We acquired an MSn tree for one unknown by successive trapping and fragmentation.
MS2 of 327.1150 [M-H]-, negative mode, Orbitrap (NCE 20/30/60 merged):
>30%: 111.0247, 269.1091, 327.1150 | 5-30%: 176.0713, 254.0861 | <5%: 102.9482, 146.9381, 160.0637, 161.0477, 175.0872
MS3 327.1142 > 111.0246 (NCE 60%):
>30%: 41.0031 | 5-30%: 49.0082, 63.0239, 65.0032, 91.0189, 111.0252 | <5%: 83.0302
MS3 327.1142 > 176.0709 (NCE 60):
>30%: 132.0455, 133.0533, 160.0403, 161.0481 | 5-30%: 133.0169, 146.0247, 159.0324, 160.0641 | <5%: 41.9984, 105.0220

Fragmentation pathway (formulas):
C18H16FN2O3- -(C9H13FN2O3)-> C9H3-
C18H16FN2O3- -(C8H6FNO)-> C10H10NO2-
Molecular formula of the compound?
C18H17FN2O3
Tentative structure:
CN1C(=O)CCc2cc(NC(=O)COc3ccc(F)cc3)ccc21
